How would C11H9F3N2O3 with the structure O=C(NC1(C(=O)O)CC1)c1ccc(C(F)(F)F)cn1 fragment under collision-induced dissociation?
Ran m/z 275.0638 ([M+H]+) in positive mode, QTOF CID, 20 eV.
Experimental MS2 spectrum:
| m/z | rel. int. | ion |
|---|---|---|
| 229.0592 | 100 | C10H8F3N2O+ |
| 257.0539 | 14 | C11H8F3N2O2+ |
| 215.0434 | 9 | C9H6F3N2O+ |
| 174.0166 | 3 | C7H3F3NO+ |
| 146.0217 | 2 | C6H3F3N+ |
Ion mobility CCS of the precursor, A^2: 156.3
